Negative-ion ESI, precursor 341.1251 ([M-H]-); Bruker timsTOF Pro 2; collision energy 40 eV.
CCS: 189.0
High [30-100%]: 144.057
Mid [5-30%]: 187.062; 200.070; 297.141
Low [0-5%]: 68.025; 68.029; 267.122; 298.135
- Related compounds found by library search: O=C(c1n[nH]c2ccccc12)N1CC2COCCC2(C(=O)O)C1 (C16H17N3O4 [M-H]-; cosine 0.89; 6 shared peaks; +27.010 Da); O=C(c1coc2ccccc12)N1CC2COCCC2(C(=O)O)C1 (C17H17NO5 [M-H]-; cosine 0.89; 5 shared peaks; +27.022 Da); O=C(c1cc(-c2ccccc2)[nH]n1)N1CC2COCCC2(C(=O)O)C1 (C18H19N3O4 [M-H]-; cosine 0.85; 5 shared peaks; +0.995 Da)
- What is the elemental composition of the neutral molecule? C17H18N4O4
- What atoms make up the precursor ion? C17H17N4O4-
- Interpreted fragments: 200.070 C12H10NO2-, 187.062 C9H7N4O-, 144.057 C8H6N3-
- What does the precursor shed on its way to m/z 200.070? C5H7N3O2
- Present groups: carboxylic acid, amide, benzene ring, pyrrolidine
- Annotated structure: O=C(c1ccc(-n2cnnc2)cc1)N1CC2COCCC2(C(=O)O)C1
